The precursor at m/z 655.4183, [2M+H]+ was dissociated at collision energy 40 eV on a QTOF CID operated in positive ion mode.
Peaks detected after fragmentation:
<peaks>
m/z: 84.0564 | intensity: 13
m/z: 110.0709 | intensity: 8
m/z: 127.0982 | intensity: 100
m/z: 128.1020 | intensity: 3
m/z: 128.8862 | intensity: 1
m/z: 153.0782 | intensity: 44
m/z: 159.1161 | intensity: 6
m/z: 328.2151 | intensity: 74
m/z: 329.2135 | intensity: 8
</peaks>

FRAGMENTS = 328.2151 C18H26N5O+, 153.0782 C6H9N4O+, 127.0982 C5H11N4+, 110.0709 C5H8N3+, 84.0564 C3H6N3+
FORMULA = C18H25N5O
SMILES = CC(NC(=O)NC1CCC(c2ccccc2)CC1)c1nncn1C
